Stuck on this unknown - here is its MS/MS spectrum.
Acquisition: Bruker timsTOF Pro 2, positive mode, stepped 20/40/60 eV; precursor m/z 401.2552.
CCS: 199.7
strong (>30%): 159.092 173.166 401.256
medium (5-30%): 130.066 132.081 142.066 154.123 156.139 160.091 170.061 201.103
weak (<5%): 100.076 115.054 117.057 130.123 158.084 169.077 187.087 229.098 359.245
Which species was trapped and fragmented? [M+H]+
Write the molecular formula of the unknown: C22H32N4O3
Write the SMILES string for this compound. CC(=O)NC(Cc1c[nH]c2ccccc12)C(=O)NCC1CN(CC(C)C)CCO1
